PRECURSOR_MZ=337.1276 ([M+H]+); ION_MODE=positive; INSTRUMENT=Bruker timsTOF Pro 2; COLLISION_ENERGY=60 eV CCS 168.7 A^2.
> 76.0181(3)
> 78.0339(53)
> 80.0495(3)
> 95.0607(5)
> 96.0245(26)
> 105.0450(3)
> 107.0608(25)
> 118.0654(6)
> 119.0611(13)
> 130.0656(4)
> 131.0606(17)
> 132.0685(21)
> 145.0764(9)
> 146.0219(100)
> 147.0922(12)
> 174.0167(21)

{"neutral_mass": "336.1198", "formula": "C16H15F3N4O", "fragments": "146.0219 C6H3F3N+, 107.0608 C6H7N2+, 78.0339 C5H4N+", "smiles": "c1cccc(N2CCC(NC(=O)c3cccnc3C(F)(F)F)C2)n1", "name": "N-[1-(pyridin-2-yl)pyrrolidin-3-yl]-2-(trifluoromethyl)pyridine-3-carboxamide"}
